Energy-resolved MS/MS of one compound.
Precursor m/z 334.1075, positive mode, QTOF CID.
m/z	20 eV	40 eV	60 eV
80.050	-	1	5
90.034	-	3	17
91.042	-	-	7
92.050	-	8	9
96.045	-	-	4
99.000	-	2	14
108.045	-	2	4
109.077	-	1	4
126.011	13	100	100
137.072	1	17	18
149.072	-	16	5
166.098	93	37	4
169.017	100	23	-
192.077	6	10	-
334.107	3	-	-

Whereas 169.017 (C7H6ClN2O+) is the most intense fragment under gentle conditions, 126.011 (C6H5ClN+) prevails under harsh ones.
{"adduct": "[M+H]+", "fragments": "169.017 C7H6ClN2O+; 166.098 C8H12N3O+; 149.072 C8H9N2O+; 137.072 C7H9N2O+; 126.011 C6H5ClN+; 90.034 C6H4N+", "formula": "C15H16ClN5O2", "name": "N-[(5-chloropyridin-2-yl)methyl]-3-methyl-4-oxo-3H,4H,5H,6H,7H,8H-pyrido[3,4-d]pyrimidine-7-carboxamide", "smiles": "Cn1cnc2c(c1=O)CCN(C(=O)NCc1ccc(Cl)cn1)C2"}
